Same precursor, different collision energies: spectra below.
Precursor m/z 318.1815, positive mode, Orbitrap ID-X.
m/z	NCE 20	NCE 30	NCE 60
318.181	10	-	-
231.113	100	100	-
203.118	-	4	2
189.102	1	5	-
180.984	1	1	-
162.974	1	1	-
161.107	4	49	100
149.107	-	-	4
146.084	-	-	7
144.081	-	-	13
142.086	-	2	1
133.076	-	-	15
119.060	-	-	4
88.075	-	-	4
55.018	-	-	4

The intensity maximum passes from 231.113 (C13H15N2O2+) at low energy to 161.107 (C10H13N2+) at high energy.
1. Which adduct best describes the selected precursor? [M+H]+
2. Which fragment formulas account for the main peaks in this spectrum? 231.113 C13H15N2O2+; 161.107 C10H13N2+; 144.081 C10H10N+; 133.076 C8H9N2+
3. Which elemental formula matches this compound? C17H23N3O3
4. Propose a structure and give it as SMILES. C1CN(C(=O)CCN2C(=O)C(C)(C)Nc3ccccc32)CCO1
5. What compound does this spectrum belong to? 3,3-dimethyl-1-[3-(4-morpholinyl)-3-oxopropyl]-3,4-dihydro-2(1H)-quinoxalinone
